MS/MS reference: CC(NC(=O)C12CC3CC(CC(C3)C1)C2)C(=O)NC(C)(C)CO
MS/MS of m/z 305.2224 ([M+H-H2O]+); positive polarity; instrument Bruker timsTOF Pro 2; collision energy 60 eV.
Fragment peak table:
mz: 135.117 107.085 93.070 91.054 81.070 79.054 77.038
I: 1.000 0.178 0.238 0.053 0.057 0.154 0.077
label: [C10H15+] [C8H11+] [C7H9+] - [C6H9+] [C6H7+] -
CCS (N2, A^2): 178.7
